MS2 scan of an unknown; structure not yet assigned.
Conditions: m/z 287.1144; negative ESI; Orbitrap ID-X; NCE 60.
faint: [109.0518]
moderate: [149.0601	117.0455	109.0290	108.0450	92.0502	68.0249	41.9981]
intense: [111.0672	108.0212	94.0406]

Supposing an [M-H]- ion, M works out to 287.1144 + 1.0073 = 288.1217 Da.
14 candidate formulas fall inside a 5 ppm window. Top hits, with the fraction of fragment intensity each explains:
C9H17ClN8O +1.0 ppm, 100%
C8H17N8O2P +1.6 ppm, 100%
C14H16N4O3 -2.0 ppm, 100%
C9H16F4N4O2 +2.6 ppm, 58%
C13H20O7 +2.7 ppm, 49%
Coverage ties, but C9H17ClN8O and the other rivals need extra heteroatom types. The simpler C14H16N4O3 is right (-2.0 ppm; RDBE 9).
Peak-by-peak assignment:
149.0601 C9H9O2-, loss of C5H6N4O
111.0672 C4H7N4-, loss of C10H8O3
109.0518 C4H5N4-, loss of C10H10O3
109.0290 C6H5O2-, loss of C8H10N4O
108.0450 C6H6NO-, loss of C8H9N3O2
94.0406 C4H4N3-, loss of C10H11NO3
92.0502 C6H6N-, loss of C8H9N3O3
68.0249 C2H2N3-, loss of C12H13NO3
41.9981 CNO-, loss of C13H15N3O2; cyanate
Substructures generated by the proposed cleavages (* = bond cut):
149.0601 *C1Oc2ccccc2OC1C
111.0672 *NC(C)c1ncn[nH]1
109.0518 *NC(C)c1ncn[nH]1
109.0290 *Oc1ccccc1O*
Verdict: n1cn[nH]c1C(C)NC(=O)C1Oc2ccccc2OC1C (formula C14H16N4O3).
Caveat: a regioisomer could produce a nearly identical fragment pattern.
